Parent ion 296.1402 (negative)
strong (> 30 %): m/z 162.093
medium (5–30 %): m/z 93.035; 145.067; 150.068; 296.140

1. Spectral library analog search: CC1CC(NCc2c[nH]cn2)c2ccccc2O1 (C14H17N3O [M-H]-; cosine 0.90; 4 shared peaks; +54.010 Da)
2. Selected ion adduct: [M-H]-
3. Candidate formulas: C17H19N3O2 (-0.8 ppm), C11H25Cl2N5 (-4.1 ppm), C14H20FN3O3 (-4.7 ppm), C11H24ClN3O4 (+6.5 ppm), C16H24ClNO2 (-7.0 ppm); 22 CHNOPSFCl formulas within 10 ppm
4. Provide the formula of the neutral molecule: C17H19N3O2
5. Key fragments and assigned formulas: 162.093 C10H12NO-; 150.068 C7H8N3O-; 145.067 C10H9O-; 93.035 C6H5O-
6. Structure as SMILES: O=C(NCc1cccnc1)N1CCCC1c1ccc(O)cc1
7. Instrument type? Bruker timsTOF Pro 2
8. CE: 20 eV
9. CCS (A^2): 171.1
